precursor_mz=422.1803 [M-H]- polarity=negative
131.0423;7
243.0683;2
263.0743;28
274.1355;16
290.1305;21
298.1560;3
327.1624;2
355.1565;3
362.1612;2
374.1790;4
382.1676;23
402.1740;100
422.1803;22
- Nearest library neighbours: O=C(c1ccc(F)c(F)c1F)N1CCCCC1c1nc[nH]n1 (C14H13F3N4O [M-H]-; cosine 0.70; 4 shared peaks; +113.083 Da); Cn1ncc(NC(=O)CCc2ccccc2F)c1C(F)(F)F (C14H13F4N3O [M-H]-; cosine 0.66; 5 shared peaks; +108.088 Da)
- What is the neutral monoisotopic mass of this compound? 423.1882
- Determine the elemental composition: C20H24F3N5O2
- Proposed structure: CC1CCCCN1CC(=O)Nc1ccc(F)c(NC(=O)c2cnn(C)c2C(F)F)c1
- MS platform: Orbitrap ID-X
- Collision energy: NCE 30
